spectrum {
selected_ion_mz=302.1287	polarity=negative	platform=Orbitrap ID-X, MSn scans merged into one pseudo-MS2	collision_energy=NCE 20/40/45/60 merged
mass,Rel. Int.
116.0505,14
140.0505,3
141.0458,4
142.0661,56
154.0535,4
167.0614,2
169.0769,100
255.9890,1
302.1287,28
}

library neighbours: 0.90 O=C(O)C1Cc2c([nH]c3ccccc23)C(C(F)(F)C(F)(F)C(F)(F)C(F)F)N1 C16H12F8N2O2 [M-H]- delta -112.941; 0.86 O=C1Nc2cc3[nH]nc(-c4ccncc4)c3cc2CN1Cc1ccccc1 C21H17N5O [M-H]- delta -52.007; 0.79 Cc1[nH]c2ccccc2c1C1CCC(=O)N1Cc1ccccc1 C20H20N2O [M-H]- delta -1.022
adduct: [M-H]-
formula: C19H17N3O
fragments: 169.0769 C11H9N2-, 154.0535 C10H6N2-, 142.0661 C10H8N-, 141.0458 C9H5N2-, 116.0505 C8H6N-
class: Pyridoindoles
np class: Alkaloids > Anthranilic acid alkaloids
smiles: CN1c2ccccc2C(=O)N2CCc3c([nH]c4ccccc34)C21
name: Evodiamine
reported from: Tetradium ruticarpum, Zanthoxylum rhetsum
